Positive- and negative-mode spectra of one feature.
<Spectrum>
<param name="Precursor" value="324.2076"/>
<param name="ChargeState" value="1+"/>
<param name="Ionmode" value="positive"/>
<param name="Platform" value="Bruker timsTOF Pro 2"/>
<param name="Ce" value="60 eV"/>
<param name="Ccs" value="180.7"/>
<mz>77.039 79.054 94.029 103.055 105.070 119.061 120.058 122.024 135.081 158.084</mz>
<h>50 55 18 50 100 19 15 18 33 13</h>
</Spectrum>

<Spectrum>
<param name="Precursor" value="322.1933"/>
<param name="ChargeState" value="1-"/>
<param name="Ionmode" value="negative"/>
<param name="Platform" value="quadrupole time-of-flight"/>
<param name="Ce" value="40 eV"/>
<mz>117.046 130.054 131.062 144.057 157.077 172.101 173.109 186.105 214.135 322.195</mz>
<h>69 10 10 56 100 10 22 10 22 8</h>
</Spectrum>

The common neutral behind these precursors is 323.2003 from 324.2076 as [M+H]+, 323.2006 from 322.1933 as [M-H]-.
Composition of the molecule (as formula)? C20H25N3O. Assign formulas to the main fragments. from the [M+H]+ precursor, 135.081 C9H11O+; 105.070 C8H9+; 103.055 C8H7+; 79.054 C6H7+; 77.039 C6H5+. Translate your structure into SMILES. COc1ccccc1C(C)NC(c1nc2ccccc2[nH]1)C(C)C.
